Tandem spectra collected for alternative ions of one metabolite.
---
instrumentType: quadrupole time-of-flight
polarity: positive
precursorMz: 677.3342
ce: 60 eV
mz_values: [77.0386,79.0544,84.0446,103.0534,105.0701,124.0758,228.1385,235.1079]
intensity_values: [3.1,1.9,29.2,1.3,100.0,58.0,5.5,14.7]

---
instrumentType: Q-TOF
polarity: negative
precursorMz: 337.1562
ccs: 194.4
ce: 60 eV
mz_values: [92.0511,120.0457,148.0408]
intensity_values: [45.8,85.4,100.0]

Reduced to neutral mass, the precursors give 338.1635 from 677.3342 as [2M+H]+; 338.1635 from 337.1562 as [M-H]-.
- Which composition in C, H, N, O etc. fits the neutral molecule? C20H22N2O3
- Assign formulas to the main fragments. from the [2M+H]+ precursor, 235.1079 C12H15N2O3+, 228.1385 C15H18NO+, 124.0758 C7H10NO+, 105.0701 C8H9+, 84.0446 C4H6NO+
- SMILES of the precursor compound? Cc1cc(OC(C)c2ccccc2)ccc1NC(=O)C1CCC(=O)N1
- Structure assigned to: N-[2-methyl-4-(1-phenylethoxy)phenyl]-5-oxopyrrolidine-2-carboxamide
